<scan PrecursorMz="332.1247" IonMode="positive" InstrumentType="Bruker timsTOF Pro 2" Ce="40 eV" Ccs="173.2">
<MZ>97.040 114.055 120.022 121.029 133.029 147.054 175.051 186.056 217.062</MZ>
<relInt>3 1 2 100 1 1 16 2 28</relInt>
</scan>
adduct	[M+H]+
neutral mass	331.1168
precursor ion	C16H18N3O5+
fragments	217.062 C11H9N2O3+; 175.051 C9H7N2O2+; 121.029 C7H5O2+; 97.040 C4H5N2O+
formula	C16H17N3O5
rdbe	10
groups	carboxylic acid; amide; benzene ring; pyrrolidine
smiles	Cc1nc(COc2ccccc2C(=O)N2CCC(C(=O)O)C2)no1
